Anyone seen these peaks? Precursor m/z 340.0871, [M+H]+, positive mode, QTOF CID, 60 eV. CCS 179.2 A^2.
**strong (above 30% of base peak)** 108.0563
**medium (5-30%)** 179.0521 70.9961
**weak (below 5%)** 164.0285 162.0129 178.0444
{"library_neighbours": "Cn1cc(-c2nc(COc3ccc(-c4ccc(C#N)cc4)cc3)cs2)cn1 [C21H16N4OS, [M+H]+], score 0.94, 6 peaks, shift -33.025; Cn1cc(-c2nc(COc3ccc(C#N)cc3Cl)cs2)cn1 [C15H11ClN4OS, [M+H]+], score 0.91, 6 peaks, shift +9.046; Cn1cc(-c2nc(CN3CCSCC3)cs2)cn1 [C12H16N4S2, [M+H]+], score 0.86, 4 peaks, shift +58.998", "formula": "C16H13N5O2S", "fragments": "178.0444 C8H8N3S+, 164.0285 C7H6N3S+, 162.0129 C7H4N3S+", "smiles": "C(Oc1ccc(-c2nnco2)cc1)c1csc(-c2cnn(C)c2)n1", "name": "2-(4-{[2-(1-methyl-1H-pyrazol-4-yl)-1,3-thiazol-4-yl]methoxy}phenyl)-1,3,4-oxadiazole"}
